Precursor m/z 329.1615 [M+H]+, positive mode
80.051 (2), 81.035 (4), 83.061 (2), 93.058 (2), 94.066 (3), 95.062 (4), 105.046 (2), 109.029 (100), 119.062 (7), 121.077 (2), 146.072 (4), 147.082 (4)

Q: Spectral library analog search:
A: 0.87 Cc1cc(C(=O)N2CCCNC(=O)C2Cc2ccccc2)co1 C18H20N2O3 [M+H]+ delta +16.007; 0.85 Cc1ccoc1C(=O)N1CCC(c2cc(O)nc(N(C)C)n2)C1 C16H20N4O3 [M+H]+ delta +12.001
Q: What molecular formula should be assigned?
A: C17H20N4O3
Q: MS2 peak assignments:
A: 119.062 C7H7N2+, 109.029 C6H5O2+, 95.062 C5H7N2+
Q: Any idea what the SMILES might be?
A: Cc1ccoc1C(=O)NC1CC(=O)N(C2CC2)C1c1ccnn1C
Q: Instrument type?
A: Bruker timsTOF Pro 2
Q: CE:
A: 60 eV
Q: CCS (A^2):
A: 182.2
